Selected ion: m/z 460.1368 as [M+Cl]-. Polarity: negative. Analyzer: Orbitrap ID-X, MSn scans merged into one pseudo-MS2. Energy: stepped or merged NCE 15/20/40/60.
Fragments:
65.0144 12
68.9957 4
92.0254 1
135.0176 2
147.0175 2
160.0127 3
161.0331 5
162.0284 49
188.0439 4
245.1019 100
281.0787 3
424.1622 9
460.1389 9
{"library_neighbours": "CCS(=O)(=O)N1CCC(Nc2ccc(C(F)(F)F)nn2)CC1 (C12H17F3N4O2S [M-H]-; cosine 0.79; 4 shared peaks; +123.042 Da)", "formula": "C19H22F3N5O3", "fragments": "424.1622 C19H21F3N5O3-, 245.1019 C10H12F3N4-, 162.0284 C5H3F3N3-, 161.0331 C6H4F3N2-, 65.0144 C3HN2-", "groups": "methoxy, urea, benzene ring, piperidine, pyrimidine, trifluoromethyl", "smiles": "c1(C(F)(F)F)cc(NC2CCN(C(=O)Nc3ccc(OC)c(OC)c3)CC2)ncn1"}
